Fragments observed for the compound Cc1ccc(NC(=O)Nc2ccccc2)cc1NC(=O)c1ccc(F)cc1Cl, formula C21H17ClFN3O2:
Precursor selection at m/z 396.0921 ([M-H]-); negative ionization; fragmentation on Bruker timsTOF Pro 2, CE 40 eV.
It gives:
|mz|Rel. Int.|Ion|
|---|---|---|
|92.051|8|C6H6N-|
|128.991|6|C6H3ClF-|
|147.056|100|C8H7N2O-|
|214.067|7||
|226.055|7||
|241.079|30|C14H10FN2O-|
|277.055|34|C14H11ClFN2O-|
